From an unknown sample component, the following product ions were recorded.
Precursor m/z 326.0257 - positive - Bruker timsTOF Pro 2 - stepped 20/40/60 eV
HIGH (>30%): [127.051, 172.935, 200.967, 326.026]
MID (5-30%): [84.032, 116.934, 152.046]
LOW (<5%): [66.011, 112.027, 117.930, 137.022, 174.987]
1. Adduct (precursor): [M+H]+
2. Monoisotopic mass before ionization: 325.0174
3. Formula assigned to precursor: C11H13BrN5O2+
4. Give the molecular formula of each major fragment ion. 200.967 C6H6BrN2O+, 172.935 C4H2BrN2O+, 152.046 C6H6N3O2+
5. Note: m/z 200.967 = C6H6BrN2O+
6. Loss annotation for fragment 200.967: C5H7N3O
7. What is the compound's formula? C11H12BrN5O2
8. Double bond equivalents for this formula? 8
9. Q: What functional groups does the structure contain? amide, methoxy, pyrazole, pyrimidine, aryl bromide
10. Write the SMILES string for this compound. CCn1ncc(Br)c1C(=O)Nc1ncncc1OC
